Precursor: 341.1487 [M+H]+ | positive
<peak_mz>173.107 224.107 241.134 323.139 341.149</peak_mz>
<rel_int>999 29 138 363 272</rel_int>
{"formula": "C19H20N2O4", "precursor_ion": "C19H21N2O4+", "fragments": "323.139 C19H19N2O3+, 241.134 C15H17N2O+, 173.107 C11H13N2+", "smiles": "CCc1ccc(C2CC(c3ccco3)=NN2C(=O)CCC(=O)O)cc1", "instrument": "Orbitrap ID-X", "collision_energy": "15% (normalized)"}
